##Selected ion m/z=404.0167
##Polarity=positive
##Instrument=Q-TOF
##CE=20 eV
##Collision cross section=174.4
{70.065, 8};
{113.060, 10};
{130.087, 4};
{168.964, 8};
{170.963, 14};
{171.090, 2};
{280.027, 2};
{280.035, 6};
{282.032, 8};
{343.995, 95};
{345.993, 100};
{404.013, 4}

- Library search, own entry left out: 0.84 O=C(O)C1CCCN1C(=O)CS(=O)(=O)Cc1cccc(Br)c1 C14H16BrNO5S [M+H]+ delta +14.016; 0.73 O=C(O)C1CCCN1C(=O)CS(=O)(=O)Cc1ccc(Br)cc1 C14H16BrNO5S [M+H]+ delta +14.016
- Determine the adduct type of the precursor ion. [M+H]+
- Formula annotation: C15H18BrNO5S
- Write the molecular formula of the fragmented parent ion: C15H19BrNO5S+
- What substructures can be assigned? ester, amide, sulfone, methoxy, benzene ring, aryl bromide
- What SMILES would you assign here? COC(=O)C(NC(=O)CS(=O)(=O)Cc1cccc(Br)c1)C1CC1
- Which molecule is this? methyl 2-{2-[(3-bromophenyl)methanesulfonyl]acetamido}-2-cyclopropylacetate
